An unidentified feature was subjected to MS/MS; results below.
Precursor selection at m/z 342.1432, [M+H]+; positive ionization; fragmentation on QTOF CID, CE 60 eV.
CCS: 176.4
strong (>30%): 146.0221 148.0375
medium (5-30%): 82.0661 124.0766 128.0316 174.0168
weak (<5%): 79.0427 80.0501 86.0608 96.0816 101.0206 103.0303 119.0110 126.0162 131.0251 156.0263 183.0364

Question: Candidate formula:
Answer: C16H18F3N3O2
Question: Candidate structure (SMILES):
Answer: O=C(c1ccncc1C(F)(F)F)N1CCC(N2CCCC2=O)CC1
